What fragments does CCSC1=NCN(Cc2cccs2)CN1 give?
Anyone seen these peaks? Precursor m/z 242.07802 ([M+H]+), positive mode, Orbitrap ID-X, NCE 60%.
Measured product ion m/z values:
# Abundant (> 30 %)
75.02603 97.01043 [C5H5S+]
# Less abundant (5–30 %)
46.99486 [CH3S+] 57.04452 [C2H5N2+] 59.99002 [CH2NS+] 88.02129 [C3H6NS+]
